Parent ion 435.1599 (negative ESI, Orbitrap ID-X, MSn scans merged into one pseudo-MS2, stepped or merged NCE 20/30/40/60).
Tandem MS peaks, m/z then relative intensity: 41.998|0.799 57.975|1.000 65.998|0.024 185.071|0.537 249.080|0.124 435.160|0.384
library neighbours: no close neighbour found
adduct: [M-H]-
formula: C22H24N6O2S
smiles: CC1CCCN(c2nn3c(C(=O)NCCc4c[nH]c5ccccc45)cc(=O)nc3s2)C1
